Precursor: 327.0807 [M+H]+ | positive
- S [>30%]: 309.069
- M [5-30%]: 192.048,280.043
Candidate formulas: C12H17F3N2OS2 (0.0 ppm), C10H19F4O3PS (+1.7 ppm), C17H14N2O3S (+2.8 ppm), C9H18F4N2O2S2 (-3.6 ppm), C14H18ClF3OS (+4.7 ppm); 45 CHNOPSFCl formulas within 5 ppm
Molecular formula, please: C17H14N2O3S
What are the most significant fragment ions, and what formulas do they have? 309.069 C17H13N2O2S+, 192.048 C10H10NOS+
Q: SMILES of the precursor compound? c1cc(-c2ccco2)sc1C(O)CNc1nc2ccccc2o1
MS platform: Orbitrap ID-X
Which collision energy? 20% (normalized)
